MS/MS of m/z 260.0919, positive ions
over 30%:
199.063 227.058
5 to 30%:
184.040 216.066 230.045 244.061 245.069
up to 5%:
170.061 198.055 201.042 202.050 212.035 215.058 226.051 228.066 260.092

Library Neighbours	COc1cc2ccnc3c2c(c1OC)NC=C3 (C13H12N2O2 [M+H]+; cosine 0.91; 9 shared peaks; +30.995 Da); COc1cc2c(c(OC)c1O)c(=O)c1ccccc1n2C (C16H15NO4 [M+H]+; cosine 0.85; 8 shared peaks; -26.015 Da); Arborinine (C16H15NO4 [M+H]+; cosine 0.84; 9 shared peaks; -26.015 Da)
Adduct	[M+H]+
Candidate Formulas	C6H15ClFN5O3 (-0.5 ppm), C14H13NO4 (+0.6 ppm), C15H9N5 (-4.5 ppm); 12 CHNOPSFCl formulas within 5 ppm
Formula	C14H13NO4
Precursor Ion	C14H14NO4+
Fragments	230.045 C12H8NO4+, 227.058 C13H9NO3+, 216.066 C12H10NO3+, 199.063 C12H9NO2+, 184.040 C11H6NO2+
Class	Furanoquinolines
Smiles	COc1ccc2c(OC)c3ccoc3nc2c1OC
Name	Skimmianine
Reported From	Ruta graveolens, Haplophyllum acutifolium and others
Instrument	Orbitrap ID-X
Collision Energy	NCE 45
